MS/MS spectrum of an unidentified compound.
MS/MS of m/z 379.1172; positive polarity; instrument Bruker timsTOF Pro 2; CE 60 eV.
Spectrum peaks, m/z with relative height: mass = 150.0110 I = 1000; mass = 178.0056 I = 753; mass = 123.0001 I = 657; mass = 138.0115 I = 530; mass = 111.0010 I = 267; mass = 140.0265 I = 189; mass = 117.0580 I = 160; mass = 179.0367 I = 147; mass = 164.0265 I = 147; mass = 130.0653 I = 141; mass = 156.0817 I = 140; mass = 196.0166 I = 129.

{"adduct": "[M+H]+", "formula": "C17H19ClN4O4", "smiles": "O=C(O)CCN(CC1CCCO1)C(=O)c1cn(-c2ccccc2Cl)nn1"}
